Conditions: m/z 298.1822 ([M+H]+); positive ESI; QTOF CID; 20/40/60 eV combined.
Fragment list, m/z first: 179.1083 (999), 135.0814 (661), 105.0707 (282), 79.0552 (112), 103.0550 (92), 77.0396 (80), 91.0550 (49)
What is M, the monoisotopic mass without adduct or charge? 297.1740. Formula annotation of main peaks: 105.0707 C5H10FO+, 103.0550 C5H8FO+, 91.0550 C4H8FO+. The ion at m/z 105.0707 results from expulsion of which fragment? C11H15NO2. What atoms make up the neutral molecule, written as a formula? C16H24FNO3. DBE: 5. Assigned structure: CCOCc1cc(CN2CC(F)CC2CO)ccc1OC.
